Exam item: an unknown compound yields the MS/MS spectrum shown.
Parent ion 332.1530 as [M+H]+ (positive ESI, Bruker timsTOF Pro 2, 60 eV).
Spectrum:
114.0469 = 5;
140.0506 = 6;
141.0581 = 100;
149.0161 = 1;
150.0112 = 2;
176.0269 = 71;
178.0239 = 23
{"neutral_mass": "331.1451", "precursor_ion": "C18H23ClN3O+", "fragments": "176.0269 C10H7ClN+, 141.0581 C10H7N+, 140.0506 C10H6N+", "formula": "C18H22ClN3O", "rdbe": "9", "groups": "amide; secondary amine; benzene ring; pyridine; piperidine; aryl chloride", "smiles": "CC(=O)N1CCCC(CNCc2ccc(Cl)c3cccnc23)C1", "name": "1-[3-({[(5-chloroquinolin-8-yl)methyl]amino}methyl)piperidin-1-yl]ethan-1-one"}
